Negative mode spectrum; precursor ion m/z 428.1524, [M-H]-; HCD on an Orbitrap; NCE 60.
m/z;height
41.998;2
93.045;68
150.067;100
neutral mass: 429.1601
formula: C24H20FN5O2
groups: amide; benzene ring; pyridine; pyrazole; aryl fluoride
smiles: O=C(Cc1cn(-c2ccccc2)nc1-c1ccc(F)cc1)NCC(=O)Nc1cccnc1
name: 2-[3-(4-fluorophenyl)-1-phenyl-1H-pyrazol-4-yl]-N-{[(pyridin-3-yl)carbamoyl]methyl}acetamide
